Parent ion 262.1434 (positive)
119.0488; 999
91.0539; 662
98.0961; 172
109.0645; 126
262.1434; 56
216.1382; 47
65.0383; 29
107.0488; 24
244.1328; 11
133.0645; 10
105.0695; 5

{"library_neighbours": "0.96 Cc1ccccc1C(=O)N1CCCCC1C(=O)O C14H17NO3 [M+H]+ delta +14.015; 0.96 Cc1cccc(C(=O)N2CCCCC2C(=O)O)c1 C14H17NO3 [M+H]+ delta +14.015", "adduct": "[M+H]+", "formula": "C15H19NO3", "precursor_ion": "C15H20NO3+", "rdbe": "7", "smiles": "Cc1ccccc1C(=O)NC1(C(=O)O)CCCCC1", "instrument": "Orbitrap ID-X", "collision_energy": "NCE 15/20/60 merged"}
